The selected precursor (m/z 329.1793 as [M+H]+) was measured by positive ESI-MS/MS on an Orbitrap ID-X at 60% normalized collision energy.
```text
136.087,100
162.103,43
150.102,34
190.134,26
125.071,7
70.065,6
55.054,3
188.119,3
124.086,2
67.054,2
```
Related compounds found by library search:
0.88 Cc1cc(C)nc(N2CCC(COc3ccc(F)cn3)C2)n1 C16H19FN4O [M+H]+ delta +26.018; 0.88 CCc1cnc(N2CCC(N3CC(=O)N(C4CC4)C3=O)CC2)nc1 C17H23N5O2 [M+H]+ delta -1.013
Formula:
C18H24N4S
Give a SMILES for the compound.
Cc1cc(C)nc(N2CCC(N3CCc4sccc4C3)CC2)n1
